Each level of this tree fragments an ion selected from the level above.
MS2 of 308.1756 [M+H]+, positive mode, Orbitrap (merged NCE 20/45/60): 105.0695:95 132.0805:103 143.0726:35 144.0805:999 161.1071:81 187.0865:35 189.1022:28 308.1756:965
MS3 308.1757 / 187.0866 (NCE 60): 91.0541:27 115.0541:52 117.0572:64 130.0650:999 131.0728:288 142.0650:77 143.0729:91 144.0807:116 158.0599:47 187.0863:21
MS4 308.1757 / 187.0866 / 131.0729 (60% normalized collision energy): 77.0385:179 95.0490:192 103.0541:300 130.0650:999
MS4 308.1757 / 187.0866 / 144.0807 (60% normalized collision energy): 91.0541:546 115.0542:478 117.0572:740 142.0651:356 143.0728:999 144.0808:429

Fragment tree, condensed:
C19H22N3O+, minus C8H11N gives C11H11N2O+, minus C2H2NO gives C9H9N+
C19H22N3O+, minus C8H11N gives C11H11N2O+, minus CHNO gives C10H10N+
Elemental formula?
C19H21N3O
In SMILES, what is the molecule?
CC(NC(=O)N1CCC2Cc3ncccc3C21)c1ccccc1
